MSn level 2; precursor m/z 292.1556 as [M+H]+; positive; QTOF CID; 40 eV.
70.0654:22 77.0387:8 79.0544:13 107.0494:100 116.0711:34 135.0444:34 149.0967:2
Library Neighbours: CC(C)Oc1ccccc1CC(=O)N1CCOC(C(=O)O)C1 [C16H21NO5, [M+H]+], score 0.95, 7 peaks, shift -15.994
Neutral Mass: 291.1471
Candidate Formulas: C16H21NO4 (+4.3 ppm), C16H22ClN3 (-6.5 ppm), C11H19F2N5O2 (-8.1 ppm), C11H21F4NO3 (+8.8 ppm), C12H23FN3O2P (-9.9 ppm); 18 CHNOPSFCl formulas within 10 ppm
Formula: C16H21NO4
Fragments: 135.0444 C8H7O2+; 116.0711 C5H10NO2+; 107.0494 C7H7O+; 79.0544 C6H7+; 77.0387 C6H5+; 70.0654 C4H8N+
Smiles: CC(C)Oc1ccccc1CC(=O)N1CCCC1C(=O)O
